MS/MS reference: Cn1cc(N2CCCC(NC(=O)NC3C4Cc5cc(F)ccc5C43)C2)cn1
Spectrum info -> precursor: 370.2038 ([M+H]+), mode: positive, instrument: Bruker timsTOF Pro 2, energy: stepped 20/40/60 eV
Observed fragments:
strong (>30%): 164.119 181.145 207.125 370.204
medium (5-30%): 108.057 136.088 147.063
weak (<5%): 95.061
CCS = 194.9
